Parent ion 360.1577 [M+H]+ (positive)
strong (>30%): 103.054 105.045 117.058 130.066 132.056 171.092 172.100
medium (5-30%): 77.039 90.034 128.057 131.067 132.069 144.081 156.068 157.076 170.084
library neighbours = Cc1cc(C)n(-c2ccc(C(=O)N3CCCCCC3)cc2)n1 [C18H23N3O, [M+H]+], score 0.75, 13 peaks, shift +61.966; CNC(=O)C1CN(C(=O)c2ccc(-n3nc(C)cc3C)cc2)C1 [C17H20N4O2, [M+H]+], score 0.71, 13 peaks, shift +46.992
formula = C19H17N7O
fragments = 172.100 C11H12N2+, 171.092 C11H11N2+, 156.068 C10H8N2+
smiles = Cc1cc(C)n(-c2ccc(C(=O)Nc3ccc(-n4cnnn4)cc3)cc2)n1
instrument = Bruker timsTOF Pro 2
collision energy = 60 eV
ccs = 179.8
